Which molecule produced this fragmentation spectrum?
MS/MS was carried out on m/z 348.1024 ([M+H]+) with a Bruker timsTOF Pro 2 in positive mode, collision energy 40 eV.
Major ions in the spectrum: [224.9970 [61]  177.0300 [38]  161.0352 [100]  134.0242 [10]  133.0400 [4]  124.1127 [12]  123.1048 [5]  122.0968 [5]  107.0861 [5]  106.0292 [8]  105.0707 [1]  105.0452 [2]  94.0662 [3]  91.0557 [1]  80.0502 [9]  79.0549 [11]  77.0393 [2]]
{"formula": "C16H17N3O4S", "smiles": "O=c1[nH]c(=O)c2cc(S(=O)(=O)N3CC4C5CCC(C5)C43)ccc2[nH]1", "name": "6-{3-azatricyclo[4.2.1.0,2,5]nonane-3-sulfonyl}-1,2,3,4-tetrahydroquinazoline-2,4-dione"}
